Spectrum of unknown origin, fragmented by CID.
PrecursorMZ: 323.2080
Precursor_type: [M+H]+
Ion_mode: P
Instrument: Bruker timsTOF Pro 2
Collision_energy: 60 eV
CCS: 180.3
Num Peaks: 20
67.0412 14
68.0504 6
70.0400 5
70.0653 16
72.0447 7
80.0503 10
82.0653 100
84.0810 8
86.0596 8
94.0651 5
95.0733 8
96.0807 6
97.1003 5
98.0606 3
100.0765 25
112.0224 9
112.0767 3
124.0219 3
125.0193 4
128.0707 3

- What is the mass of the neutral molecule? 322.2005
- Which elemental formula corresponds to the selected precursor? C16H27N4O3+
- Which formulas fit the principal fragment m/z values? 100.0765 C5H10NO+; 82.0653 C5H8N+; 70.0653 C4H8N+
- Fragment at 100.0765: C5H10NO+
- Going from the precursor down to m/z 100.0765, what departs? C11H17N3O2
- Characteristic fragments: 70.0653 = pyrrolinium (proline/pyrrolidine immonium)
- Suggest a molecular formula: C16H26N4O3
- double_bond_equivalents: 6
- Which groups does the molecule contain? amide, alcohol, pyrrolidine
- Identify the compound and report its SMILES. CC1CCC(OCC(=O)N2CCC(O)(Cn3ccnn3)C2)CC1
